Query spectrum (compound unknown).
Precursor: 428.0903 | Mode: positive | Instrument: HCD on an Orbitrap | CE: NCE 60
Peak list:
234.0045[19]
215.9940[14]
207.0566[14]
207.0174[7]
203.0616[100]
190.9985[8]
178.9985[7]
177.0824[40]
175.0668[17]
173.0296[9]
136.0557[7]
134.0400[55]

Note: [M+H]+ assumed; M = 428.0903 - 1.0073 = 427.0830 Da.
Accurate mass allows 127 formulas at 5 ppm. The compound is C21H18FN3O2S2 (+1.3 ppm, 14 rings plus double bonds).
Diagnostic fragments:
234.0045 C11H8NOS2+, loss of C10H11FN2O
215.9940 C11H6NS2+, loss of C10H13FN2O2
203.0616 C11H8FN2O+, loss of C10H11NOS2
190.9985 C10H7S2+, loss of C11H12FN3O2
178.9985 C9H7S2+, loss of C12H12FN3O2
177.0824 C10H10FN2+, loss of C11H9NO2S2
175.0668 C10H8FN2+, loss of C11H11NO2S2
Fragment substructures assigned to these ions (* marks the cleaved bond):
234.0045 *C(=O)NCC(*)c1ccc(-c2cccs2)s1
203.0616 *C(=O)c1cc(-c2ccc(F)cc2)nn1C
190.9985 *CC(*)c1ccc(-c2cccs2)s1
178.9985 *C(*)c1ccc(-c2cccs2)s1
The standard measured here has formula C21H18FN3O2S2 and structure c1(-c2cc(C(=O)NCC(O)c3ccc(-c4cccs4)s3)n(C)n2)ccc(F)cc1.
